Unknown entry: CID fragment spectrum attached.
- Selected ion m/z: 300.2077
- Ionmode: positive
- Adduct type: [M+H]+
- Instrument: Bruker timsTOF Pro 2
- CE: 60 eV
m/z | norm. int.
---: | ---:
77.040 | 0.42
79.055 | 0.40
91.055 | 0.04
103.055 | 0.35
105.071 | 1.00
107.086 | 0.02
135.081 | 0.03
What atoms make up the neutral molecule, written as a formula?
C18H25N3O
SMILES:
COc1ccc(C)cc1CN1CCC(c2ccnn2C)CC1
